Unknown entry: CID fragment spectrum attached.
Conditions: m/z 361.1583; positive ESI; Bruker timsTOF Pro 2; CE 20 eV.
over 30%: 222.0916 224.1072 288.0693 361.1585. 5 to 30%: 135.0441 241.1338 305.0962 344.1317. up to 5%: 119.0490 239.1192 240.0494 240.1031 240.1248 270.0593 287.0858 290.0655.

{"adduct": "[M+H]+", "formula": "C19H24N2O3S", "smiles": "CC(C)(C)S(=O)(=O)Cc1cccc(NC(=O)c2cccc(CN)c2)c1"}
